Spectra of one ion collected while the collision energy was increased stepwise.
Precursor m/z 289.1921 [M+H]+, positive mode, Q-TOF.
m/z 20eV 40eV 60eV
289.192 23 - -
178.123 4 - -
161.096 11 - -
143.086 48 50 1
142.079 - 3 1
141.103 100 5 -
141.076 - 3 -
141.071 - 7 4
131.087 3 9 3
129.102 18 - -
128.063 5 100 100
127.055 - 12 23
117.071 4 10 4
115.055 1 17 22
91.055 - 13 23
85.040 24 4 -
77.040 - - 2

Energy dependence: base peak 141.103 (C7H13N2O+) at low CE -> 128.063 (C10H8+) at high CE.
What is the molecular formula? C17H24N2O2. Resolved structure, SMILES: CC1CC1CNC(=O)NCC1CCOC1c1ccccc1. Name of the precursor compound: 3-[(2-methylcyclopropyl)methyl]-1-{[(2S,3R)-2-phenyloxolan-3-yl]methyl}urea.
